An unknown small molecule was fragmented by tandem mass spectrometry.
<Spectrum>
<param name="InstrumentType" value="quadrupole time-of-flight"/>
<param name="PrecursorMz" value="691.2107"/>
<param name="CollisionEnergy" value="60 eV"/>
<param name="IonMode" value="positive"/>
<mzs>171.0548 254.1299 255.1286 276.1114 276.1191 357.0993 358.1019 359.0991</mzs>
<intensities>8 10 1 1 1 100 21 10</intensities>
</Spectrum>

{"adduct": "[2M+Na]+", "formula": "C15H18N4O3S", "smiles": "NS(=O)(=O)C1CCCN(C(=O)c2ccn(-c3ccccc3)n2)C1", "name": "1-(1-phenyl-1H-pyrazole-3-carbonyl)piperidine-3-sulfonamide"}
